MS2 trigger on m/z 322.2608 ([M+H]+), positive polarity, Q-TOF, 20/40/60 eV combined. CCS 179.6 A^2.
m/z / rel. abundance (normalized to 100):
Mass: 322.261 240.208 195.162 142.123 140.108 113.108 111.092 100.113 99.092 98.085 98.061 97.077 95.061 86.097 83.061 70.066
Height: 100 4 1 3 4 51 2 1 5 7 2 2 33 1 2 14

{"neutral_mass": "321.2529", "precursor_ion": "C17H32N5O+", "fragments": "113.108 C6H13N2+; 99.092 C5H11N2+; 98.085 C5H10N2+; 95.061 C5H7N2+; 70.066 C4H8N+", "formula": "C17H31N5O", "rdbe": "5", "groups": "tertiary amine; piperazine; morpholine; imidazole", "name": "2-({4-[(1-methyl-1H-imidazol-2-yl)methyl]piperazin-1-yl}methyl)-4-(propan-2-yl)morpholine", "smiles": "CC(C)N1CCOC(CN2CCN(Cc3nccn3C)CC2)C1"}
